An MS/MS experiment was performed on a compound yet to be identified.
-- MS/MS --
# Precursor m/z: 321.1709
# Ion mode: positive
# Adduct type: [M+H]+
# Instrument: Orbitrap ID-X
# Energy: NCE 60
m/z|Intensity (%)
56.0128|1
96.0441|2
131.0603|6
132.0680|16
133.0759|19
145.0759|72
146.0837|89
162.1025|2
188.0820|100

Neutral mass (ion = [M+H]+): 321.1709 - 1.0073 = 320.1636 Da.
At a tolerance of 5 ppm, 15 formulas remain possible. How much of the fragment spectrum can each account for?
C19H20N4O -0.3 ppm, 100%
C11H22ClFN8 -1.2 ppm, 67%
C16H21FN4O2 -3.8 ppm, 100%
C12H17FN10 +4.5 ppm, 66%
Rather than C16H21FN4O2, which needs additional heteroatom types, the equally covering C19H20N4O is selected (-0.3 ppm, RDBE 12).
Given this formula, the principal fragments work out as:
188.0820 C10H10N3O+, loss of C9H11N
146.0837 C9H10N2+, loss of C10H11N2O
145.0759 C9H9N2+, loss of C10H12N2O
133.0759 C8H9N2+, loss of C11H12N2O
132.0680 C8H8N2+, loss of C11H13N2O
131.0603 C8H7N2+, loss of C11H14N2O
These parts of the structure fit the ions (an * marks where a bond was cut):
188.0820 *C(=O)NCc1c(C)nc2ccccn12
146.0837 *Cc1c(C)nc2ccccn12
145.0759 *Cc1c(C)nc2ccccn12
133.0759 *c1c(C)nc2ccccn12
Spectrum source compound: c1cccc2c1CC2CNC(=O)NCc1c(C)nc2ccccn12, C19H20N4O.
